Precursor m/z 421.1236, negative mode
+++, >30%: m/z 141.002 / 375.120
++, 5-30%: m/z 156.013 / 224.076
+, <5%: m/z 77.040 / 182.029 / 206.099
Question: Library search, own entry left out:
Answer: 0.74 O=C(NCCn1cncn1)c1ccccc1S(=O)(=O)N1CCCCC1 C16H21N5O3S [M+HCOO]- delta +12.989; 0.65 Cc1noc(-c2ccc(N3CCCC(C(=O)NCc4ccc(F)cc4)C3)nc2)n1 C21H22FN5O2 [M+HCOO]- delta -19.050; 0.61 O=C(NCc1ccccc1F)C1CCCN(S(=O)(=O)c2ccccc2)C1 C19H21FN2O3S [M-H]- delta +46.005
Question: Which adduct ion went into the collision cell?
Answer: [M+HCOO]-
Question: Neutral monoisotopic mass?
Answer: 376.1257
Question: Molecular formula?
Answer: C19H21FN2O3S
Question: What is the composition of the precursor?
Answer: C20H22FN2O5S-
Question: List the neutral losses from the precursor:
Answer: CH2O2 (formic acid from the adduct) to 375.120
Question: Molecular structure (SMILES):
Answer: O=C(NCc1cccc(F)c1)C1CCCN(S(=O)(=O)c2ccccc2)C1
Question: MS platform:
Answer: Bruker timsTOF Pro 2
Question: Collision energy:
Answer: 20/40/60 eV combined
Question: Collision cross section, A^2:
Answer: 194.6
